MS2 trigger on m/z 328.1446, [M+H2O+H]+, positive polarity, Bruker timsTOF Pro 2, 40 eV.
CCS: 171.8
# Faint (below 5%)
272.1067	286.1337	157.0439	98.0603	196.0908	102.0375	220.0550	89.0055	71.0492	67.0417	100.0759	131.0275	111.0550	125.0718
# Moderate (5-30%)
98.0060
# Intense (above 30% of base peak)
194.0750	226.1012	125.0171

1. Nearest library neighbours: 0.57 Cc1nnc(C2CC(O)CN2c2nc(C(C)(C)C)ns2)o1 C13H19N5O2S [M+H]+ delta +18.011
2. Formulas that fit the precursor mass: C13H19N5O2S (+2.6 ppm), C11H21FN3O4P (+4.5 ppm), C10H17F2N5O4 (+6.1 ppm), C8H19F4N5OS (+6.8 ppm), C10H23N5O2S2 (-8.3 ppm); 34 CHNOPSFCl formulas within 10 ppm
3. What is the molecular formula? C13H19N5O2S
4. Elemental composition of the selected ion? C13H22N5O3S+
5. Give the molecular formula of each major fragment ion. 226.1012 C10H16N3OS+; 194.0750 C9H12N3S+; 125.0171 C5H5N2S+; 98.0060 C4H4NS+
6. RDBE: 7
7. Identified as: 2-[(2R,4S)-4-methoxy-1-[3-(propan-2-yl)-1,2,4-thiadiazol-5-yl]pyrrolidin-2-yl]-5-methyl-1,3,4-oxadiazole
8. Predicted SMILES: COC1CC(c2nnc(C)o2)N(c2nc(C(C)C)ns2)C1
